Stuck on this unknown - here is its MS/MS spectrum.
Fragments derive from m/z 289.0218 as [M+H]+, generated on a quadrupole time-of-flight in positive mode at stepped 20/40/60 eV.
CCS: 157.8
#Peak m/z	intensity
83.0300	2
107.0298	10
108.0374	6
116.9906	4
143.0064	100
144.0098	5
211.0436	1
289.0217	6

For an [M+H]+ ion, the uncharged species has mass 289.0218 - 1.0073 = 288.0145 Da.
Of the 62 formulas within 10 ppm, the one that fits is C11H10ClFN2O2S (+3.4 ppm, RDBE 7).
Product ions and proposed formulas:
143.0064 C7H5ClF+, loss of C4H6N2O2S
108.0374 C7H5F+, loss of C4H6ClN2O2S
107.0298 C7H4F+, loss of C4H7ClN2O2S
Substructure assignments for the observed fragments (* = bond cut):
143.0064 *Cc1cc(Cl)ccc1F
108.0374 *Cc1cc(*)ccc1F
107.0298 *Cc1cc(*)ccc1F
Correct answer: CS(=O)(=O)c1nccn1Cc1cc(Cl)ccc1F with formula C11H10ClFN2O2S
